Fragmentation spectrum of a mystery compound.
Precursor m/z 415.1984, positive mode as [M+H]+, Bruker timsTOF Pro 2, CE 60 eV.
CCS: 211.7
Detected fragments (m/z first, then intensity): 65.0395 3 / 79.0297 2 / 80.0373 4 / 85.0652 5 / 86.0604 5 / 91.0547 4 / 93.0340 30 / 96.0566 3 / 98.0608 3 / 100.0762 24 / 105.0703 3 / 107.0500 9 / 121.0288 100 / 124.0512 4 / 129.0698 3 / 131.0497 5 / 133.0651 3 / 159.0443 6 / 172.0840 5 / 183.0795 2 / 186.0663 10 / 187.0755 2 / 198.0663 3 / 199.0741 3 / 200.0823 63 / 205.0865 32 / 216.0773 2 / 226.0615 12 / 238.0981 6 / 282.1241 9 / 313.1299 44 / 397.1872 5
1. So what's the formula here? C21H26N4O5
2. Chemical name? N-{1-[2-(morpholin-4-yl)-2-oxoethyl]-1H-pyrazol-3-yl}-3-[(oxolan-2-yl)methoxy]benzamide
3. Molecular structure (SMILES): O=C(Nc1ccn(CC(=O)N2CCOCC2)n1)c1cccc(OCC2CCCO2)c1
